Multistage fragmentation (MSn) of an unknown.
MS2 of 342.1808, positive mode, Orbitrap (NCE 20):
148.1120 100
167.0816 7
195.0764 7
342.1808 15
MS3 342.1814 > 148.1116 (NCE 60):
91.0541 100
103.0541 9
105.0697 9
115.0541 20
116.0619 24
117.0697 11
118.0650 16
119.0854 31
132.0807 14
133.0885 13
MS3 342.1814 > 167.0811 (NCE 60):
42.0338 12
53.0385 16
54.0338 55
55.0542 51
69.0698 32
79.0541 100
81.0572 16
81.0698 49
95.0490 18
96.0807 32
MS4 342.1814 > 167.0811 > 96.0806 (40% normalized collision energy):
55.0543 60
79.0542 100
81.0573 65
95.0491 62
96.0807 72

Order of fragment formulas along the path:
C19H24N3O3+ -(C9H10N2O3)-> C10H14N+
C19H24N3O3+ -(C11H13NO)-> C8H11N2O2+ -(C2HNO2)-> C6H10N+
Q: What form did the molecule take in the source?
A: [M+H]+
Q: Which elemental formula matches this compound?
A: C19H23N3O3
Q: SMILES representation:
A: Cc1cccc2c1CCN(C(=O)C1CCC3(CC1)NC(=O)NC3=O)C2
